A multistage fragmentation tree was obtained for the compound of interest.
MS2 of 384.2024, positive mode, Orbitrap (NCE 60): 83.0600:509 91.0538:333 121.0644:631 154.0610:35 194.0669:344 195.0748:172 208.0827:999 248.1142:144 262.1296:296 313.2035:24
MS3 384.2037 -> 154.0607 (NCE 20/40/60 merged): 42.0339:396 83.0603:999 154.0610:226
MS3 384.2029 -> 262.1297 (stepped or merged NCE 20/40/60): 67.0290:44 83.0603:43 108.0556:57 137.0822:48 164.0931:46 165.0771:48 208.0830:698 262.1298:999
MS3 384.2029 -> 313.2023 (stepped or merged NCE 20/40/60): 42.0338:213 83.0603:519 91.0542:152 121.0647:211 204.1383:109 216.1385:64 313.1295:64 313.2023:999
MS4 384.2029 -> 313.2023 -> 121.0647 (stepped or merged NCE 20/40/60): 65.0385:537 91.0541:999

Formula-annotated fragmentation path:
C20H26N5O3+ -(C8H10O)-> C12H16N5O2+
Question: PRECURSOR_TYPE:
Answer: [M+H]+
Question: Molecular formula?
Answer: C20H25N5O3
Question: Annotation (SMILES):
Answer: COc1ccccc1CC1CCN(c2nc3c(c(=O)[nH]c(=O)n3C)n2C)CC1
Question: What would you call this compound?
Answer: 8-{4-[(2-methoxyphenyl)methyl]piperidin-1-yl}-3,7-dimethyl-2,3,6,7-tetrahydro-1H-purine-2,6-dione
